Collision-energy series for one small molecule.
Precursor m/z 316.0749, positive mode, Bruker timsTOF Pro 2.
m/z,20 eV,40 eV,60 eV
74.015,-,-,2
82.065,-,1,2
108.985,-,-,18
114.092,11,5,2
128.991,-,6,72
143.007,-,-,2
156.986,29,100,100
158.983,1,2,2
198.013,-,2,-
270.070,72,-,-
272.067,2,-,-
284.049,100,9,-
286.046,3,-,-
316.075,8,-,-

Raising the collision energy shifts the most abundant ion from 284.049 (C13H12ClFNO3+) to 156.986 (C7H3ClFO+).
1. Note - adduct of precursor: [M+H]+
2. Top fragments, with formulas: 284.049 C13H12ClFNO3+; 270.070 C13H14ClFNO2+; 156.986 C7H3ClFO+; 128.991 C6H3ClF+; 114.092 C6H12NO+
3. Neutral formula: C14H15ClFNO4
4. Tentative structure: COCC1(C(=O)O)CCCN1C(=O)c1ccc(Cl)cc1F
